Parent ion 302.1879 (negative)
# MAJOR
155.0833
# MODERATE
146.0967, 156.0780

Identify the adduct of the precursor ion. [M-H]-. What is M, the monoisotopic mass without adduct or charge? 303.1947. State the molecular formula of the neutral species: C17H25N3O2. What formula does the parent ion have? C17H24N3O2-. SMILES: CCNC(=O)CNC(=O)CCN1c2ccccc2CCC1C. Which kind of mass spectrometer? Bruker timsTOF Pro 2. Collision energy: 20 eV. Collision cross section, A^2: 178.3.
